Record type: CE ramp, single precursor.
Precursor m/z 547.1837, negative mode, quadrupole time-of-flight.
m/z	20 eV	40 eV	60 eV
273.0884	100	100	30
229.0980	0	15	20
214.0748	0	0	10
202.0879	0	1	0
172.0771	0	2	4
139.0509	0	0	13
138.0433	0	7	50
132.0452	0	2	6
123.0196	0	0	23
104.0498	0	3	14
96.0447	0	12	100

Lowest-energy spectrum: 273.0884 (C14H13N2O4-) on top. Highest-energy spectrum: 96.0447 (C5H6NO-) on top.
{"adduct": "[2M-H]-", "fragments": "273.0884 C14H13N2O4-, 229.0980 C13H13N2O2-, 214.0748 C12H10N2O2-, 139.0509 C6H7N2O2-, 138.0433 C6H6N2O2-, 123.0196 C5H3N2O2-, 104.0498 C7H6N-, 96.0447 C5H6NO-", "formula": "C14H14N2O4", "smiles": "Cc1noc(C)c1C(=O)NCc1cccc(C(=O)O)c1"}
